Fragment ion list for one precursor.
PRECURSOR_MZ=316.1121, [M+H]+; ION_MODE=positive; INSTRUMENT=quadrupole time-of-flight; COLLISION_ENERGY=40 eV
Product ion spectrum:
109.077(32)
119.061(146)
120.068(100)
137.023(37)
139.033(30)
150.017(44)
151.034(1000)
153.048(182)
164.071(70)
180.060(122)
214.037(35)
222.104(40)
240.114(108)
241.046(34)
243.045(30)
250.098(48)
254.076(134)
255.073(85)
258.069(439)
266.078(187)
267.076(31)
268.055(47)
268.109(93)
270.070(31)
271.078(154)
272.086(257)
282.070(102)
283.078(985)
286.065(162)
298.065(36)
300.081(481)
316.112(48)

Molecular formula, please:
C16H17N3O2S
Structure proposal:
c1ccc(-c2nc(-c3cn(C)nc3C)cs2)c(OC)c1OC
